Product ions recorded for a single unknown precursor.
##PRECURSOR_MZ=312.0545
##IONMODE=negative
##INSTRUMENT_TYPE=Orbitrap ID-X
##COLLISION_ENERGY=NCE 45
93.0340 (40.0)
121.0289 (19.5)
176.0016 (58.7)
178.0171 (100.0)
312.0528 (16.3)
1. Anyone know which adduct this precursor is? [M-H]-
2. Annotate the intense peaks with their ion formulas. 178.0171 C8H5ClN3-; 176.0016 C8H3ClN3-; 121.0289 C7H5O2-; 93.0340 C6H5O-
3. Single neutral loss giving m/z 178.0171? C8H6O2
4. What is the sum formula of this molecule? C16H12ClN3O2
5. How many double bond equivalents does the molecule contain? 12
6. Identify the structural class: Diazanaphthalenes / Benzodiazines
7. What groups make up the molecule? benzene ring; pyrimidine; aryl chloride
8. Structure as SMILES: Clc1ccc2ncnc(NCc3ccc4c(c3)OCO4)c2c1
9. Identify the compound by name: MBCQ
